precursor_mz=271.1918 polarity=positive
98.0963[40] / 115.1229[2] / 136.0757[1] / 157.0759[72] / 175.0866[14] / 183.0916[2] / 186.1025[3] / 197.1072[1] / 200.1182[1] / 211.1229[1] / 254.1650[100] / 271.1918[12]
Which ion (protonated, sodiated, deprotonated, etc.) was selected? [M+H]+
Formula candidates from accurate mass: C16H22N4 (+0.3 ppm), C13H23FN4O (-3.9 ppm)
What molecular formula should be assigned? C16H22N4
Key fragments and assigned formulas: 254.1650 C16H20N3+; 157.0759 C10H9N2+; 98.0963 C6H12N+
Translate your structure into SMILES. CC1CC(N)CCN1Cc1cc(-c2ccccc2)n[nH]1
Instrument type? Orbitrap ID-X
CE: NCE 30
